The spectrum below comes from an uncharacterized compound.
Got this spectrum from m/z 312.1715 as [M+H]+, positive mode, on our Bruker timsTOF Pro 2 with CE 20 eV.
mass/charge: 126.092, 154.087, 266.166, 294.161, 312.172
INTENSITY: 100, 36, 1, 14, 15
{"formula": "C18H21N3O2", "groups": "amide, lactam, benzene ring, pyridine", "smiles": "CCC(C(=O)Nc1cc(C)cc2cccnc12)N1CCCC1=O"}
